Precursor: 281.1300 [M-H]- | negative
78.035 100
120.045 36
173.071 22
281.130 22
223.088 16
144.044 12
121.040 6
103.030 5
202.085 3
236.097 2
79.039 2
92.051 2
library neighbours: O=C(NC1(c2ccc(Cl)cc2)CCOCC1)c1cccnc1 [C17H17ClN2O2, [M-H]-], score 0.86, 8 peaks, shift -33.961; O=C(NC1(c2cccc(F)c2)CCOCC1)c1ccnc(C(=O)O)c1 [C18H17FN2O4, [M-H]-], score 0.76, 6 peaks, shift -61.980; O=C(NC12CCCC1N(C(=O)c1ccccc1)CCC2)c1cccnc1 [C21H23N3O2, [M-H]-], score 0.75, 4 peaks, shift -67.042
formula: C17H18N2O2
precursor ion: C17H17N2O2-
smiles: c1cccc(C2(NC(=O)c3cccnc3)CCOCC2)c1
instrument: Bruker timsTOF Pro 2
collision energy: 40 eV
